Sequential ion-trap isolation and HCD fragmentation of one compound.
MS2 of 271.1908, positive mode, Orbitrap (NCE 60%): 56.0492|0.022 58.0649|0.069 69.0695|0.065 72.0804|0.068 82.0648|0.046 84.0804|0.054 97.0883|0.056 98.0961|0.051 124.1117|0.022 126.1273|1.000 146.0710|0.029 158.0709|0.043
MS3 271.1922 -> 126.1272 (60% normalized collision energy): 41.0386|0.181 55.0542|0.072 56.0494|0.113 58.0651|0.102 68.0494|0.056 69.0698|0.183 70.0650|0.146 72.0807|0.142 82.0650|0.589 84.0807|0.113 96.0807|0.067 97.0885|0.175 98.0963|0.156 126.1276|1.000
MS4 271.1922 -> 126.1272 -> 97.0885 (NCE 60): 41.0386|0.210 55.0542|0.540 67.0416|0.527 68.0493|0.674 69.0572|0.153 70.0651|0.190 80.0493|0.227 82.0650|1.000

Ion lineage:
C16H23N4+ -(C8H7N3)-> C8H16N+ -(C2H5)-> C6H11N+
Adduct: [M+H]+
Formula: C16H22N4
Smiles: CCN1CCC(CNc2ncnc3ccccc23)CC1
